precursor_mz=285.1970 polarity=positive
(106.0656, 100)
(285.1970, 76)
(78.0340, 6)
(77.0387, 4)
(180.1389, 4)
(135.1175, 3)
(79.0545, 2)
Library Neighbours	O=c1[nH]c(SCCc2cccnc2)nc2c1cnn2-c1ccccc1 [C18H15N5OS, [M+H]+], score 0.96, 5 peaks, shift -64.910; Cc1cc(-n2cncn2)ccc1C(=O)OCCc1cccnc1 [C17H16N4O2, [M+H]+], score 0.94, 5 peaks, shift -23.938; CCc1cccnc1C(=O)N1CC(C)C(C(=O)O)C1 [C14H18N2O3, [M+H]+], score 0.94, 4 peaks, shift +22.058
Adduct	[M+H]+
Neutral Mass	284.1889
Candidate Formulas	C18H24N2O (+3.0 ppm), C8H25FN8S (-3.4 ppm), C17H29ClO (-3.4 ppm), C12H26F2N2O3 (-5.0 ppm), C13H24F4N2 (+7.6 ppm); 11 CHNOPSFCl formulas within 10 ppm
Formula	C18H24N2O
Fragments	180.1389 C11H18NO+; 106.0656 C7H8N+; 78.0340 C5H4N+; 77.0387 C6H5+
Smiles	O=C(NCCc1cccnc1)C12CC3CC(CC(C3)C1)C2
Instrument	Bruker timsTOF Pro 2
Collision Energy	stepped 20/40/60 eV
Ccs	173.3
